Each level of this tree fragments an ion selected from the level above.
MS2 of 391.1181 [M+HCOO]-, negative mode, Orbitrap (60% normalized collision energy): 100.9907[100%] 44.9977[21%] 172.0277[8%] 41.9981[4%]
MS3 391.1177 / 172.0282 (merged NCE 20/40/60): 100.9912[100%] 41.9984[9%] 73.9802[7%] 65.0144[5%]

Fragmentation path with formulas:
C18H20ClN4O4-, minus C12H13NO3 gives C6H7ClN3O-
{"formula": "C17H19ClN4O2", "smiles": "O=C(C)N1CCC(NC(=O)CCn2cc(Cl)cn2)c2ccccc21"}
